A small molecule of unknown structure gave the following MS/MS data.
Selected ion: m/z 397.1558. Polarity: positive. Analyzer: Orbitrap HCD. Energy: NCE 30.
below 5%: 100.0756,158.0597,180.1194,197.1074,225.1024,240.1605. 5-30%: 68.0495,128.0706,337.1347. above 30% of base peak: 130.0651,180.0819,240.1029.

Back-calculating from [M+H]+, 397.1558 - 1.0073 yields a neutral mass of 396.1485 Da.
Formula: C22H21FN2O4, 0.0 ppm, RDBE 13 (one of 67 candidates at 5 ppm).
My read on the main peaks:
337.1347 C20H18FN2O2+, loss of C2H4O2
240.1029 C12H15FNO3+, loss of C10H7NO
180.0819 C10H11FNO+, loss of C12H11NO3
130.0651 C9H8N+, loss of C13H14FNO4; indolylmethyl (quinolinium)
128.0706 C6H10NO2+, loss of C16H12FNO2
68.0495 C4H6N+, loss of C18H16FNO4
Annotation: COC(=O)C1CC(Oc2ccccc2F)CN1C(=O)Cc1c[nH]c2ccccc12, C22H21FN2O4
